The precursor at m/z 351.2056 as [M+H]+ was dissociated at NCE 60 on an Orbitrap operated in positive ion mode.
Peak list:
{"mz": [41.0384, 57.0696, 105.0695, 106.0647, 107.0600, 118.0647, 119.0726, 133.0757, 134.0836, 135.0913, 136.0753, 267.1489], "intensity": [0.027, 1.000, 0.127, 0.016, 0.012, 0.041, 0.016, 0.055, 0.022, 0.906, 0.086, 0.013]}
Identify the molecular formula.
C22H26N2O2
Report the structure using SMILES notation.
Cc1cccc(CC(=O)Nc2ccc3c(c2)N(C(=O)C(C)(C)C)CC3)c1
